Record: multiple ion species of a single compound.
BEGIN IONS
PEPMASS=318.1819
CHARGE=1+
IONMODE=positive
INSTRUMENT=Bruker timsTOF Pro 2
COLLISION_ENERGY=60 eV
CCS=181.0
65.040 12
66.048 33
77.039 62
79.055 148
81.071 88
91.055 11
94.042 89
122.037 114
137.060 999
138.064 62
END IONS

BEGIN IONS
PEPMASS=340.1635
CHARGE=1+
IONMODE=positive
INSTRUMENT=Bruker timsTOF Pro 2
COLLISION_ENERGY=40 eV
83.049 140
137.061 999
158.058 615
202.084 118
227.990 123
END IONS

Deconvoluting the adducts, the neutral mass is 317.1746 from 318.1819 as [M+H]+, 317.1743 from 340.1635 as [M+Na]+.
Formula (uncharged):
C17H23N3O3
Assign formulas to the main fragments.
from the [M+H]+ precursor, 137.060 C8H9O2+, 122.037 C5H4N3O+, 94.042 C4H4N3+, 81.071 C6H9+, 79.055 C6H7+
Assigned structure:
CCc1cc(C)c(C(=O)NC(C)c2nc(C3CCCC3)no2)o1
